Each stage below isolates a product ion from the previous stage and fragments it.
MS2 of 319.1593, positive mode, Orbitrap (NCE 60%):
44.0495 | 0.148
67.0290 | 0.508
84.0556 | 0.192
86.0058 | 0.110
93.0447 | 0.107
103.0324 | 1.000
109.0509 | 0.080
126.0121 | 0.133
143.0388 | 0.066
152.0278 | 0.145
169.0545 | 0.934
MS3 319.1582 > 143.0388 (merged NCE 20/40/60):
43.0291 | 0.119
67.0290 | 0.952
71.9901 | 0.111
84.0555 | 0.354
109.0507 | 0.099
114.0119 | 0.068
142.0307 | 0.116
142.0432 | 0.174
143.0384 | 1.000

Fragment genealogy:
C16H23N4OS+ -(C12H16O)-> C4H7N4S+
1. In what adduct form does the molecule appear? [M+H]+
2. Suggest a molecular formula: C16H22N4OS
3. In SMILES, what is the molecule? Cc1ccc(C(C)C)c(OCCSc2nc(N)cc(N)n2)c1
